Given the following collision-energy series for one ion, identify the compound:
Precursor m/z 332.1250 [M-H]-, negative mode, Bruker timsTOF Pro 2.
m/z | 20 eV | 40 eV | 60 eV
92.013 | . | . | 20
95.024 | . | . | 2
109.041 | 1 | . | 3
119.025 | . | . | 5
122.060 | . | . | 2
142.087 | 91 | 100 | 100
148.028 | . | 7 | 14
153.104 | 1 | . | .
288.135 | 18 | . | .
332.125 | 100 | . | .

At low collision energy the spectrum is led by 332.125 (C16H18N3O5-); at high energy, 142.087 (C7H12NO2-) takes over.
For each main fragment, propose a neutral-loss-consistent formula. 288.135 C15H18N3O3-, 148.028 C7H4N2O2-, 142.087 C7H12NO2-, 92.013 C5H2NO-. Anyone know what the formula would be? C16H19N3O5. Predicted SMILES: o1nc(-c2ccoc2)nc1CCC(=O)N1CC(C)CC(C(=O)O)C1.
